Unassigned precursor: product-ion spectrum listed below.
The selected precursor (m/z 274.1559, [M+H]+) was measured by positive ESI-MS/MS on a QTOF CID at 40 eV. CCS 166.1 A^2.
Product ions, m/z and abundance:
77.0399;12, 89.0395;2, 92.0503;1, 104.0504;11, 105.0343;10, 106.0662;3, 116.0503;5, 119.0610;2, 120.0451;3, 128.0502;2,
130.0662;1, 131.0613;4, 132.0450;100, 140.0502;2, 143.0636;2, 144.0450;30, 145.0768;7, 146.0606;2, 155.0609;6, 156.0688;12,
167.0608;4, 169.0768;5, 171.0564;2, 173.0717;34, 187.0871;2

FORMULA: C15H19N3O2
SMILES: Cc1cc(CNc2ccccc2C(=O)NC(C)C)no1
